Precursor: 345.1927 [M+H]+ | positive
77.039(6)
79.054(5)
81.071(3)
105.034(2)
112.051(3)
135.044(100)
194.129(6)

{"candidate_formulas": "C9H26FN8O3P (+1.4 ppm), C18H24N4O3 (+1.7 ppm), C11H21FN10O2 (+6.2 ppm), C15H30F2O4S (+6.2 ppm); 43 CHNOPSFCl formulas within 10 ppm", "formula": "C18H24N4O3", "precursor_ion": "C18H25N4O3+", "fragments": "194.129 C10H16N3O+; 135.044 C8H7O2+; 79.054 C6H7+; 77.039 C6H5+", "diagnostic_ions": "77.039 = phenyl", "groups": "secondary amine, benzene ring", "smiles": "Cn1c(CC2CCCCC2NCc2cccc3c2OCO3)n[nH]c1=O", "instrument": "Bruker timsTOF Pro 2", "collision_energy": "40 eV", "ccs": "182.1"}
